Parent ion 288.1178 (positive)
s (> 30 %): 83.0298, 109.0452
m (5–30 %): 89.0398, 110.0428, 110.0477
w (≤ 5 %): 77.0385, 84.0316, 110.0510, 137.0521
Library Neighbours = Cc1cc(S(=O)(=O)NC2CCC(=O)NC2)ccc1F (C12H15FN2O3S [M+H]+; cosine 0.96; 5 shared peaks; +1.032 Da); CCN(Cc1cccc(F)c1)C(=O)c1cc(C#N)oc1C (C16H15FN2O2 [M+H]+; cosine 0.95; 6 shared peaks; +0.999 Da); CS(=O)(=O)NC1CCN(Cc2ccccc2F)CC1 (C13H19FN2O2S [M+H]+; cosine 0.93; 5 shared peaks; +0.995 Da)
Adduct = [M+NH4]+
Neutral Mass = 270.0838
Formula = C12H15FN2O2S
Fragments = 109.0452 C7H6F+
Smiles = CCC(CC#N)NS(=O)(=O)c1c(C)cccc1F
Instrument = Bruker timsTOF Pro 2
Collision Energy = 60 eV
Ccs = 164.1
